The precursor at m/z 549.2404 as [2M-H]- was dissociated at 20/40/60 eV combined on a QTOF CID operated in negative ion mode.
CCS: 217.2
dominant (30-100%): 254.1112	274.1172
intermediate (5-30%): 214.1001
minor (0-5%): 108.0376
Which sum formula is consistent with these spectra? C12H16F3N3O
Best-matching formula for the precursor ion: C24H31F6N6O2-
Identify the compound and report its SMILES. Cc1c[nH]nc1C(=O)N1CCC(CC(F)(F)F)CC1
